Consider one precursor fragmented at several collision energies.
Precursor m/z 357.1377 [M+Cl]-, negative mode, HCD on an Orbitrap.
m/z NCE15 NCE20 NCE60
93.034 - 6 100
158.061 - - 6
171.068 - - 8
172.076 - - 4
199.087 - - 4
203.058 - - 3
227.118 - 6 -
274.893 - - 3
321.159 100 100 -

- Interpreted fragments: 93.034 C6H5O-
- Elemental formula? C20H22N2O2
- Can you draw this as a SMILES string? c1(OCCCNCc2cc(=O)c3cc(C)ccc3[nH]2)ccccc1
